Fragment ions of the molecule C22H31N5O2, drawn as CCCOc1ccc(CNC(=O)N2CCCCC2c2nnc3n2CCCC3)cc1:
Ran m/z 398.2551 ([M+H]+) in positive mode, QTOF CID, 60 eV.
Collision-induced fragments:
124.0872 100 C6H10N3+
84.0811 29 C5H10N+
107.0497 19 C7H7O+
82.0402 7 C3H4N3+
96.0562 4 C4H6N3+
83.0481 3 C5H7O+
Collision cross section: 194.7
